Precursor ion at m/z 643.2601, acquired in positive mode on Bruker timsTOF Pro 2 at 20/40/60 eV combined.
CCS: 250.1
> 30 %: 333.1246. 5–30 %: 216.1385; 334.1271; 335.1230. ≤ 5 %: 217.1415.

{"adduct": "[2M+Na]+", "formula": "C15H22N2O3S", "fragments": "333.1246 C15H22N2NaO3S+; 216.1385 C14H18NO+", "smiles": "CNS(=O)(=O)CC1CCCN1C(=O)c1ccc(C)c(C)c1"}
